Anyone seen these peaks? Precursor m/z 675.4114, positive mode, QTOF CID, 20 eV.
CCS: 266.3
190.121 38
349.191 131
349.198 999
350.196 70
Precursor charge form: [2M+Na]+. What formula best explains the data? C19H26N4O. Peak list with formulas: 349.198 C19H26N4NaO+. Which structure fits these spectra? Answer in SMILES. CN(CC1CCC1)C(=O)NC(Cc1nccn1C)c1ccccc1. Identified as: 3-(cyclobutylmethyl)-3-methyl-1-[2-(1-methyl-1H-imidazol-2-yl)-1-phenylethyl]urea.
